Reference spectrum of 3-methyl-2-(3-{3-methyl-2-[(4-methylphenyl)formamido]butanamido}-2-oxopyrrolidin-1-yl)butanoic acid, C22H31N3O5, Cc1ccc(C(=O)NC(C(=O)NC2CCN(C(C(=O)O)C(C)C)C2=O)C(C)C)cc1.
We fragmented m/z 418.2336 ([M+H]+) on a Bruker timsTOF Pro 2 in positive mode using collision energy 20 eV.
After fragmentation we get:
119.0501  16 <C8H7O+>; 155.1181  4 <C8H15N2O+>
190.1235  75 <C12H16NO+>; 201.1242  22 <C9H17N2O3+>
218.1181  100 <C13H16NO2+>; 372.2271  2 <C21H30N3O3+>
400.2244  6 <C22H30N3O4+>; 418.2343  2 <C22H32N3O5+>
